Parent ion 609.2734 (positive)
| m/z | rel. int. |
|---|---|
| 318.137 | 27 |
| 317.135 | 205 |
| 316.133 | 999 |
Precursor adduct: [2M+Na]+
Formula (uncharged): C16H20FNO3
Instrument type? Bruker timsTOF Pro 2
Energy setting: stepped 20/40/60 eV
Collision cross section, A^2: 236.5
